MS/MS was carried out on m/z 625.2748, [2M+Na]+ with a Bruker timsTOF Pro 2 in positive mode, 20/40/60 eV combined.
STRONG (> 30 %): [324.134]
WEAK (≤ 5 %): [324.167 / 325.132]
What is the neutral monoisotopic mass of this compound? 301.1426
Formula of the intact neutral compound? C16H19N3O3
